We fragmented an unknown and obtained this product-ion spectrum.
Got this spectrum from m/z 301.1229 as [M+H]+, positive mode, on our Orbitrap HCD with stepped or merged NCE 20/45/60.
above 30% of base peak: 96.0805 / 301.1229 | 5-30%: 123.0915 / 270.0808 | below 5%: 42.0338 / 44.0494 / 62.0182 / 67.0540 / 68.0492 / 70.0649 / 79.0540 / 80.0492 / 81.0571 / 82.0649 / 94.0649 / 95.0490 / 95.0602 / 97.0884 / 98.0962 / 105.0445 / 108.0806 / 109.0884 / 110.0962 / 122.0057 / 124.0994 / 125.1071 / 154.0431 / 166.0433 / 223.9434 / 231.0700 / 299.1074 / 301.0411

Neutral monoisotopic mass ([M+H]+): 301.1229 - 1.0073 = 300.1156 Da
There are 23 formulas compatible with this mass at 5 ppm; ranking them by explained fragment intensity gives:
C11H17FN6OS -4.1 ppm, 99%
C14H16N6S -0.3 ppm, 98%
C13H18ClFN4O +1.0 ppm, 97%
C12H18FN4O2P +1.6 ppm, 97%
Rather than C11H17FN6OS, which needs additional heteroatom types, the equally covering C14H16N6S is selected (-0.3 ppm, RDBE 10).
Diagnostic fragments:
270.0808 C13H12N5S+, loss of methylamine (CH5N)
96.0805 C6H10N+, loss of C8H7N5S
70.0649 C4H8N+, loss of C10H9N5S
Fragment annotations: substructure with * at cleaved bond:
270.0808 *CCC(CC*)c1nnc2sc(-c3ccncc3)nn12
96.0805 *C1CCN(C)CC1
The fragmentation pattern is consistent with CN1CCC(c2nnc3sc(-c4ccncc4)nn23)CC1, formula C14H16N6S.
